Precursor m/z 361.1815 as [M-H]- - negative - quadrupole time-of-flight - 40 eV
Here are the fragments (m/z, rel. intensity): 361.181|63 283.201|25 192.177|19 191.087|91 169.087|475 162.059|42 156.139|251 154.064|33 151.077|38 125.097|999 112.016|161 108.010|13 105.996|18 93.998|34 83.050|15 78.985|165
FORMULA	C16H30N2O5S
SMILES	C1(N(C)C(=O)C(C)(CC(=O)O)CC(C)C)CCN(S(C)(=O)=O)CC1
